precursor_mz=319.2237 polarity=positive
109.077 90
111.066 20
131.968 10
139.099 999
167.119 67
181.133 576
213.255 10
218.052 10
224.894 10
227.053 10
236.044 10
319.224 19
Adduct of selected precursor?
[M+H]+
Candidate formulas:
C16H26N6O (-1.2 ppm), C11H26F4N6 (+2.9 ppm), C16H31FN2OS (+7.3 ppm), C20H30O3 (-9.7 ppm); 13 CHNOPSFCl formulas within 10 ppm
Top-ranked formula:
C16H26N6O
Any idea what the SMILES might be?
CCn1cc(C2OCCCC2CNCc2cnnn2CC)cn1
Which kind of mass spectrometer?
Bruker timsTOF Pro 2
Energy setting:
20 eV
Collision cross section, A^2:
195.4
